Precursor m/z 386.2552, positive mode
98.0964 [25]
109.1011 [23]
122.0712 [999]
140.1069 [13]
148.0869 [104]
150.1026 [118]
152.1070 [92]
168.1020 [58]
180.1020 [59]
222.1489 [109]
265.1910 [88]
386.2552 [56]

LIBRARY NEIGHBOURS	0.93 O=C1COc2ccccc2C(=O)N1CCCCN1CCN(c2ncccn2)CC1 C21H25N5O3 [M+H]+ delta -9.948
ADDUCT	[M+H]+
FORMULA	C21H31N5O2
FRAGMENTS	222.1489 C13H20NO2+; 152.1070 C9H14NO+; 150.1026 C8H12N3+; 148.0869 C8H10N3+; 122.0712 C6H8N3+
RDBE	9
CLASS	Organoheterocyclic compounds > Diazinanes > Piperazines
NAME	buspirone
SMILES	O=C1CC2(CCCC2)CC(=O)N1CCCCN1CCN(c2ncccn2)CC1
INSTRUMENT	Orbitrap ID-X
COLLISION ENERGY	45% (normalized)
